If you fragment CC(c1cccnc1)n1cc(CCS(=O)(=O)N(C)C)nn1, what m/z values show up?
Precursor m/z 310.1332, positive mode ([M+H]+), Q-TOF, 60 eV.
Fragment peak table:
{106.066, 100} "C7H8N+"
{77.040, 14} "C6H5+"
{78.036, 12} "C2H8NS+"
{79.043, 9} "C5H5N+"
{79.055, 4}
{130.066, 2}
{132.083, 2}
{80.050, 2} "C5H6N+"
